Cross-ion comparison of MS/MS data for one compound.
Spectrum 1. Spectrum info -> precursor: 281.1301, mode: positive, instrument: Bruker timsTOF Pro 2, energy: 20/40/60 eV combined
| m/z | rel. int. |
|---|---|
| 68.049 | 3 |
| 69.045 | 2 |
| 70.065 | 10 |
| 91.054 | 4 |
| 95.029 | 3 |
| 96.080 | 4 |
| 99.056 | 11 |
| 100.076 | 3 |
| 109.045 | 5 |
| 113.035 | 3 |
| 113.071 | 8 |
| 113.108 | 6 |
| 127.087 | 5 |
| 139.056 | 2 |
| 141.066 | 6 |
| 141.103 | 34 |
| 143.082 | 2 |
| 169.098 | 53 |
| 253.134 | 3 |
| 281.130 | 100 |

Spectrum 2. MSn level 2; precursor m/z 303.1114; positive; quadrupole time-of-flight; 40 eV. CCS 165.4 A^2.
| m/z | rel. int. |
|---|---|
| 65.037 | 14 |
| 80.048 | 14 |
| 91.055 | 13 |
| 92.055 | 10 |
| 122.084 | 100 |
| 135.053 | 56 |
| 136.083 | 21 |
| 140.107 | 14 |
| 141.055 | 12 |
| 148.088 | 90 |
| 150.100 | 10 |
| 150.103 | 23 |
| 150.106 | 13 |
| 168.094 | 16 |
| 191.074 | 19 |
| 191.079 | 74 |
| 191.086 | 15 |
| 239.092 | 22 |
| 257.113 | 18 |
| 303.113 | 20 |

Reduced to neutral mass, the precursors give 280.1228 from 281.1301 as [M+H]+, 280.1222 from 303.1114 as [M+Na]+.
- Elemental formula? C14H17FN2O3
- Key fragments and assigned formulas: from the [M+H]+ precursor, 141.103 C7H13N2O+, 113.108 C6H13N2+, 113.071 C5H9N2O+, 99.056 C4H7N2O+, 70.065 C4H8N+
- Top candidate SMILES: c1cccc(F)c1OCCN1CCN(CC)C(=O)C1=O
